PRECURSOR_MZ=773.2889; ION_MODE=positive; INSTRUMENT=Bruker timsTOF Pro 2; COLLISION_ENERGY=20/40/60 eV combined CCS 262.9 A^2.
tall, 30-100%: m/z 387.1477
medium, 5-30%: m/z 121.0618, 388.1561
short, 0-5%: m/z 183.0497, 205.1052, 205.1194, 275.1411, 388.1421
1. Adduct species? [2M+H]+
2. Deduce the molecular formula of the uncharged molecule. C19H22N4O3S
3. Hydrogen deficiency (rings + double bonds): 11
4. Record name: N-[1-(4-methanesulfonylphenyl)ethyl]-1,3,6-trimethyl-1H-pyrazolo[3,4-b]pyridine-4-carboxamide
5. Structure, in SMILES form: Cc1cc(C(=O)NC(C)c2ccc(S(C)(=O)=O)cc2)c2c(C)nn(C)c2n1
